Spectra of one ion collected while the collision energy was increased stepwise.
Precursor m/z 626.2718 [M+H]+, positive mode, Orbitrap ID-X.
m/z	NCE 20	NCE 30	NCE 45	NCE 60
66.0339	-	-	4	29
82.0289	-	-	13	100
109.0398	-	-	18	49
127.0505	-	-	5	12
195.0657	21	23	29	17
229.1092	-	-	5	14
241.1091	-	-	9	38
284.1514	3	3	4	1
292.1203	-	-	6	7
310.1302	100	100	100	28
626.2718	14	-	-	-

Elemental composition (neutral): C33H35N7O6. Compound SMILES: C=CC(=O)Nc1cc(Nc2ncc(C(=O)Nc3cc(NC(=O)c4cc(OC)c(OC)c(OC)c4)ccc3C)c(NC)n2)ccc1C. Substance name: CHMFL-BMX-078.
